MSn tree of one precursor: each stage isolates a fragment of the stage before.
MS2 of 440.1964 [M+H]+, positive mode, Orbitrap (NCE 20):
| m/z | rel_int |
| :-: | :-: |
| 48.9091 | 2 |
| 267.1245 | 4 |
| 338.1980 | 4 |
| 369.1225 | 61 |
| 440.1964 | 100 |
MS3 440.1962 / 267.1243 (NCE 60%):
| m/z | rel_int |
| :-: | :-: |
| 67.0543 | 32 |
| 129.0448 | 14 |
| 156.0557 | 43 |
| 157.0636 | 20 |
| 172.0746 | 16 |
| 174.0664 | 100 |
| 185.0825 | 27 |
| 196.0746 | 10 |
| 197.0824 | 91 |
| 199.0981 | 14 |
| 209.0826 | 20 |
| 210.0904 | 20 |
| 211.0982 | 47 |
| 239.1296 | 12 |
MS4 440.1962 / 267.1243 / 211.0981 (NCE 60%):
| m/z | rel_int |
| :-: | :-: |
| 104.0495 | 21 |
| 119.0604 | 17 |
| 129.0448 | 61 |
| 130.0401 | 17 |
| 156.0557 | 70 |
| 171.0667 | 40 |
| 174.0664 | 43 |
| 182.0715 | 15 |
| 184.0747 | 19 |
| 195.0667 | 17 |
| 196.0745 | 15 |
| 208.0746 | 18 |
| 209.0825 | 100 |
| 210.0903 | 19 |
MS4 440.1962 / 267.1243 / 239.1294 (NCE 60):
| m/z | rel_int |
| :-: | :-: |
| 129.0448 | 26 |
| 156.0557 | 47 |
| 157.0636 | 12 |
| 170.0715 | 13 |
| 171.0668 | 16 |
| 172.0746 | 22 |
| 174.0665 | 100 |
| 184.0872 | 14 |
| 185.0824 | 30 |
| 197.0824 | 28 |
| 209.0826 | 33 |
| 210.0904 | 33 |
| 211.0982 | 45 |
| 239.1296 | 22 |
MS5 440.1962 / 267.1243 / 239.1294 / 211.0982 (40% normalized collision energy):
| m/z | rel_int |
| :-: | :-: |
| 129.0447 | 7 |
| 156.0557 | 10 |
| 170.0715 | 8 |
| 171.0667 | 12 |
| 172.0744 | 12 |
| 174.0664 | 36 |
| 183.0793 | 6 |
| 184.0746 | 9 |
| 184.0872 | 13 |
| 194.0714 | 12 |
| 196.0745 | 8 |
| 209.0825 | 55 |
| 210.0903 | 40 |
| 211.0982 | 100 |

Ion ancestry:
C22H27ClN7O+, minus C7H12ClN3 gives C15H15N4O+, minus C3H4O gives C12H11N4+
C22H27ClN7O+, minus C7H12ClN3 gives C15H15N4O+, minus CO gives C14H15N4+, minus C2H4 gives C12H11N4+
What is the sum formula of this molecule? C22H26ClN7O. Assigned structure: O=C(C1CCCN(c2ccc3[nH]c(C4(n5cc(Cl)cn5)CC4)nc3n2)C1)N1CCCC1.
